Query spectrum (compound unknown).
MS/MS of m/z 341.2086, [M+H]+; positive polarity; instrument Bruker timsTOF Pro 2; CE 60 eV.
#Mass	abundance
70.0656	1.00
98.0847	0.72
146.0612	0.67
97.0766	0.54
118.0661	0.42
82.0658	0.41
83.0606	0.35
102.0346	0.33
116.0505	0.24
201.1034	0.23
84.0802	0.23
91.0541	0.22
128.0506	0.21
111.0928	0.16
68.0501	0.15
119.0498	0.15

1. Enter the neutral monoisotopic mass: 340.2012
2. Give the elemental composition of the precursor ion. C18H25N6O+
3. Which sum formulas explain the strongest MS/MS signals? 146.0612 C9H8NO+, 118.0661 C8H8N+, 98.0847 C5H10N2+, 97.0766 C5H9N2+, 70.0656 C4H8N+
4. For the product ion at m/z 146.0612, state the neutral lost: C9H17N5
5. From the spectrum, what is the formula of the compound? C18H24N6O
6. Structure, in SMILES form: Cc1nnc(CN2CCN(CCOc3ccc(C#N)cc3)CC2)n1C
